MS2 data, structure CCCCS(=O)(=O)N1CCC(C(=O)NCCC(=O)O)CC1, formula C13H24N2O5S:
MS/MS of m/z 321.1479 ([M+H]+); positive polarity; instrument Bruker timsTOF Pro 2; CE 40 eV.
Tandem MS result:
84.081 (100, C5H10N+), 150.059 (83, C5H12NO2S+), 204.106 (49, C9H18NO2S+), 82.066 (21, C5H8N+), 148.044 (15, C5H10NO2S+), 94.065 (12, C6H8N+), 112.076 (10, C6H10NO+), 232.100 (8, C10H18NO3S+), 90.055 (6, C3H8NO2+), 126.054 (3, C6H8NO2+), 152.053 (3), 206.103 (2), 68.050 (2, C4H6N+)
